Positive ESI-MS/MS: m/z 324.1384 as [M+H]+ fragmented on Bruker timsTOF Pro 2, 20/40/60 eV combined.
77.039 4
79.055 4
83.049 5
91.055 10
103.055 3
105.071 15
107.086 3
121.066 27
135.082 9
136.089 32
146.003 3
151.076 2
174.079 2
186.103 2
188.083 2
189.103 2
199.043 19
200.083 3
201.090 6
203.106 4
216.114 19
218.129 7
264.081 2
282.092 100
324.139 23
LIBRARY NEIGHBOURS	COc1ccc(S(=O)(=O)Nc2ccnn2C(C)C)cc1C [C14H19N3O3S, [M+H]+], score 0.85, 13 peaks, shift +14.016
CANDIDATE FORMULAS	C15H18F5NO (+0.8 ppm), C15H21N3O3S (+2.4 ppm), C10H19F2N7OS (-8.9 ppm), C12H22F5NOS (-9.6 ppm); 42 CHNOPSFCl formulas within 10 ppm
FORMULA	C15H21N3O3S
FRAGMENTS	282.092 C12H16N3O3S+; 199.043 C9H11O3S+; 135.082 C9H11O+; 121.066 C8H9O+; 105.071 C8H9+; 91.055 C7H7+; 77.039 C6H5+
DIAGNOSTIC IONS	77.039 = phenyl
SMILES	COc1ccc(S(=O)(=O)Nc2ccnn2C(C)C)c(C)c1C
